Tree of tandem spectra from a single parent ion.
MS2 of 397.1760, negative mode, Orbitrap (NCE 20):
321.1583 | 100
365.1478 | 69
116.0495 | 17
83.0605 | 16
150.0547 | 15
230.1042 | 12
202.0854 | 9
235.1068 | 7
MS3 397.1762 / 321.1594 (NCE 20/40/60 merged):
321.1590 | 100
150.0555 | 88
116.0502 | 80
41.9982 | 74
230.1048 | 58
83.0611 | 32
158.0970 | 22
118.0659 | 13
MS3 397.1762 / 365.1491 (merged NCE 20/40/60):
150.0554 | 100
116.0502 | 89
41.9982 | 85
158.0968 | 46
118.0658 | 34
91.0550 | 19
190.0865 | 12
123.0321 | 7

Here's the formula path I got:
C22H25N2O5-, minus C2H4O3 gives C20H21N2O2-
C22H25N2O5-, minus CH4O gives C21H21N2O4-
{"adduct": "[M-H]-", "formula": "C22H26N2O5", "smiles": "COC(=O)C(Cc1ccccc1)NC(=O)CCCNC(=O)c1cccc(OC)c1"}
